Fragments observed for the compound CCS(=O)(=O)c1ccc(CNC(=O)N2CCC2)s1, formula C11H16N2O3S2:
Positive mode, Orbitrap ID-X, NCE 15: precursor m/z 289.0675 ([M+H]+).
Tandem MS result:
- low abundance [0-5%]: 41.039 [C3H5+], 56.013 [C2H2NO+], 113.005
- less abundant [5-30%]: 44.049 [C2H6N+], 58.065 [C3H8N+], 177.004 [C6H9O2S2+], 189.004 [C7H9O2S2+], 220.088
- abundant [30-100%]: 84.044 [C4H6NO+], 113.071 [C5H9N2O+], 289.067 [C11H17N2O3S2+]
